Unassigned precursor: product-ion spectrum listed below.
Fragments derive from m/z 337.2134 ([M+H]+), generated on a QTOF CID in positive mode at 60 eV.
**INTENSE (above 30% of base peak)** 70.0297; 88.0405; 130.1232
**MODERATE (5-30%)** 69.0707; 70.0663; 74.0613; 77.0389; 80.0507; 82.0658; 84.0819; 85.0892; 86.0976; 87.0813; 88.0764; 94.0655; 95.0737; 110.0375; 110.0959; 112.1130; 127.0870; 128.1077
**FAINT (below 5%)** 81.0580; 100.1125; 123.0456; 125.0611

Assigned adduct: [M+H]+. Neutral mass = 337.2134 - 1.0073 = 336.2061 Da.
Accurate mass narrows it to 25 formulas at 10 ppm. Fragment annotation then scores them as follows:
C11H28N8O2S +1.6 ppm, 99%
C18H28N2O4 +3.6 ppm, 100%
C12H29N6O3P +6.7 ppm, 98%
C11H25FN8O3 +8.2 ppm, 99%
Parsimony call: C18H28N2O4 (+3.6 ppm, RDBE 6) beats C11H28N8O2S, which covers the fragments equally but needs more heteroatom kinds.
Fragment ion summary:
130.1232 C7H16NO+, loss of C11H13NO3
88.0405 C3H6NO2+, loss of C15H23NO2
84.0819 C5H10N+, loss of C13H19NO4
70.0663 C4H8N+, loss of C14H21NO4
70.0297 C3H4NO+, loss of C15H25NO3
Q: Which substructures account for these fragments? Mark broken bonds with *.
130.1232 *N1CCOC(C)(CC)C1
These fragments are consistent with 2-ethyl-N-[2-(4-methoxyphenoxy)propyl]-2-methylmorpholine-4-carboxamide, C18H28N2O4 (CCC1(C)CN(C(=O)NCC(C)Oc2ccc(OC)cc2)CCO1).
